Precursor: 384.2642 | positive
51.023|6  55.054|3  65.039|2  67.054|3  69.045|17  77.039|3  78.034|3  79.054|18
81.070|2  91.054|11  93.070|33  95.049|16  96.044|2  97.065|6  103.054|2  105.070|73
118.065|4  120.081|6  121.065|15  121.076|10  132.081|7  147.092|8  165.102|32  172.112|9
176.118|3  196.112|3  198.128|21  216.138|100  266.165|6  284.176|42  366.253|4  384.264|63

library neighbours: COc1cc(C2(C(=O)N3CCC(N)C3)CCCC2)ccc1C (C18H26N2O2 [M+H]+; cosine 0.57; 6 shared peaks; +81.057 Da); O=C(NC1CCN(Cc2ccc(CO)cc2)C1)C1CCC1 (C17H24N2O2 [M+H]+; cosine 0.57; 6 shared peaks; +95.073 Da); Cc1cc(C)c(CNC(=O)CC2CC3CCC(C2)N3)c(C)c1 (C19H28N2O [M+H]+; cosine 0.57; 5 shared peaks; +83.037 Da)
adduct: [M+H]+
formula: C23H33N3O2
diagnostic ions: 91.054 = benzyl/tropylium
smiles: OC1CC(Cn2cccn2)CC1NCc1ccccc1COC1CCCCC1
instrument: Orbitrap ID-X, MSn scans merged into one pseudo-MS2
collision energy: merged NCE 20/30/40/60
